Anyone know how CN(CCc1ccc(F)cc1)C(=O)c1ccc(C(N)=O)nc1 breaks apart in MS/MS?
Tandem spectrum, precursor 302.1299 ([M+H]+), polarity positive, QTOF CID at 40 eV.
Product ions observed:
low abundance, up to 5%: 78.034 [C5H4N+],105.021 [C6H3NO+],120.068 [C7H8N2+],162.072 [C10H9FN+]
less abundant, 5 to 30%: 103.055 [C8H7+],214.067
abundant, over 30%: 123.061 [C8H8F+],180.083 [C10H11FNO+]
CCS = 166.5
